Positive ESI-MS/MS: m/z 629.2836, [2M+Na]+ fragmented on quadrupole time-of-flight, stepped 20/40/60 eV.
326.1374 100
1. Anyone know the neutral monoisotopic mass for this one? 303.1471
2. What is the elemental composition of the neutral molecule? C17H21NO4
